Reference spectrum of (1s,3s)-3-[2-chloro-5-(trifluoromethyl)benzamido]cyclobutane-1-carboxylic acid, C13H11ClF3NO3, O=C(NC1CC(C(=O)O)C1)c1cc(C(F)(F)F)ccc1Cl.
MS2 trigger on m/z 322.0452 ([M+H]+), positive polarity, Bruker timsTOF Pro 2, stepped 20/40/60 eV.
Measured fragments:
tall, 30-100%: 178.9877 [C7H3ClF3+],206.9829 [C8H3ClF3O+],304.0345 [C13H10ClF3NO2+]
short, 0-5%: 99.0448 [C5H7O2+],193.0039,205.0035
Collision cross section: 239.5
